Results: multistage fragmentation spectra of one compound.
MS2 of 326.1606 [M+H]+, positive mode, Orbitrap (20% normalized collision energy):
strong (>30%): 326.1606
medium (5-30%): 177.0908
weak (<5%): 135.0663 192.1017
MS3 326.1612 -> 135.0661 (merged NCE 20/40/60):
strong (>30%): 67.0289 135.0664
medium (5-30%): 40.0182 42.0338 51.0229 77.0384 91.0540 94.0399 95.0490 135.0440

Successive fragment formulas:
C17H20N5O2+ -(C11H13NO2)-> C6H7N4+
{"formula": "C17H19N5O2", "smiles": "COc1cc2c(cc1OC)CN(c1nccn3c(C)nnc13)CC2"}
